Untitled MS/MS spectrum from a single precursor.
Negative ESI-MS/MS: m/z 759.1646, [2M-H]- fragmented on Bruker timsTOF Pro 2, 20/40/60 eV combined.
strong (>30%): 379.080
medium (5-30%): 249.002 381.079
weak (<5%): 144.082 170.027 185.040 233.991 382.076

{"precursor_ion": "C34H39N4O8S4-", "fragments": "233.991 C7H8NO4S2-, 144.082 C10H10N-", "formula": "C17H20N2O4S2", "smiles": "CNS(=O)(=O)c1cccc(S(=O)(=O)NC2CCc3cc(C)ccc32)c1"}
